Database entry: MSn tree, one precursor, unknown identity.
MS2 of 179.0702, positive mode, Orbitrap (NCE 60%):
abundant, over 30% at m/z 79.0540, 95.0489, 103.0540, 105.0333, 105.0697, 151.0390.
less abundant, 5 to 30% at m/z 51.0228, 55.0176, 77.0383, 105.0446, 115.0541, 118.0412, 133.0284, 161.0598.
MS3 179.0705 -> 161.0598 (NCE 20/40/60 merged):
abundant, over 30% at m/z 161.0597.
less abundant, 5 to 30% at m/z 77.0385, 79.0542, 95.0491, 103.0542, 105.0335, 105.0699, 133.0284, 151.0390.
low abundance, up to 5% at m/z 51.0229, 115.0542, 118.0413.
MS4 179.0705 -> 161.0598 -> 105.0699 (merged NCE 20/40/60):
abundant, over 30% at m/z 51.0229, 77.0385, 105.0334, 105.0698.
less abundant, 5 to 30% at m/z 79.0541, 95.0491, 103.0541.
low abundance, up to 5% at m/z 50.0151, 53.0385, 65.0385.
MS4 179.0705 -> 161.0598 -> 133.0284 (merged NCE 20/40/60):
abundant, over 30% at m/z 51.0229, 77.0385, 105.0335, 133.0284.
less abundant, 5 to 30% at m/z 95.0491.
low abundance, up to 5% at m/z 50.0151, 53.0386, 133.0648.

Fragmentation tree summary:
C10H11O3+ -(H2O)-> C10H9O2+ -(C2O2)-> C8H9+
C10H11O3+ -(H2O)-> C10H9O2+ -(C2H4)-> C8H5O2+
Q: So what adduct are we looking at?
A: [M+H]+
Q: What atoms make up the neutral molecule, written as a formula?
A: C10H10O3
Q: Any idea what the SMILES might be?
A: CC1COc2c(C(=O)O)cccc21
